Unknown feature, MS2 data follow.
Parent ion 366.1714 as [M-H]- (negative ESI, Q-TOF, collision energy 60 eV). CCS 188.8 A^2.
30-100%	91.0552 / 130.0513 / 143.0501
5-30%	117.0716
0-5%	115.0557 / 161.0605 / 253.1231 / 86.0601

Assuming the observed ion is [M-H]-, M is 366.1714 + 1.0073 = 367.1787 Da.
53 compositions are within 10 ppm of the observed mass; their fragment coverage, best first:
C22H25NO4 +0.9 ppm, 100%
C16H26N5O3P +3.7 ppm, 100%
C15H22FN7O3 +5.1 ppm, 100%
Tied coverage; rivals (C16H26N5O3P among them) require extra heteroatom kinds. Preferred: C22H25NO4, +0.9 ppm, RDBE 11.
Explaining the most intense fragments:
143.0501 C10H7O-, loss of C12H17NO3
130.0513 C5H8NO3-, loss of C17H16O
117.0716 C9H9-, loss of C13H15NO4
91.0552 C7H7-, loss of C15H17NO4
Matched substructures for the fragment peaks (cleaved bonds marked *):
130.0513 *N1CCOCC1C(=O)O
Output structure O=C(O)C1COCCN1C(=O)CC(Cc1ccccc1)Cc1ccccc1, formula C22H25NO4.
